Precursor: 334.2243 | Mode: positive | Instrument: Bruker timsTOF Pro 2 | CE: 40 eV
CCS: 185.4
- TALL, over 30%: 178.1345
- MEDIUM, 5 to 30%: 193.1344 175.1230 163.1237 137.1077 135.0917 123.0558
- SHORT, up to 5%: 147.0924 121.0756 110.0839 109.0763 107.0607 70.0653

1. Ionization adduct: [M+H]+
2. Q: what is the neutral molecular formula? C17H27N5O2
3. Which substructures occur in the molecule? amide, tertiary amine, piperidine, pyrazole
4. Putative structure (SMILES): Cn1nccc1C1CCN(CC(=O)N2CCCC(C(N)=O)C2)CC1
